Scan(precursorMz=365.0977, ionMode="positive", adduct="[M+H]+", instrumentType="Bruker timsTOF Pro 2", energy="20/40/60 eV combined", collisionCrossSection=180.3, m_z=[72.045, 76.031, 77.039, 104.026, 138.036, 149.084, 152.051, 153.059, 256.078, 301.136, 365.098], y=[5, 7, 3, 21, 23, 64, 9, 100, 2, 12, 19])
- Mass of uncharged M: 364.0893
- Formula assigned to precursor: C17H18FN2O4S+
- Note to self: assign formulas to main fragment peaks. 152.051 C8H7FNO+; 138.036 C7H5FNO+; 104.026 C7H4O+
- Composition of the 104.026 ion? C7H4O+
- Which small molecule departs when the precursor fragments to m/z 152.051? C9H11NO3S
- Fingerprint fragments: 77.039 = phenyl
- Composition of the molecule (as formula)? C17H17FN2O4S
- What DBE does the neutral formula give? 10
- Which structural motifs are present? amide; aniline nitrogen; sulfonamide; benzene ring; aryl fluoride
- Deduced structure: CN(C)C(=O)c1cccc(S(=O)(=O)N2CCOc3cccc(F)c32)c1
- Identify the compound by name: 3-[(5-fluoro-3,4-dihydro-2H-1,4-benzoxazin-4-yl)sulfonyl]-N,N-dimethylbenzamide
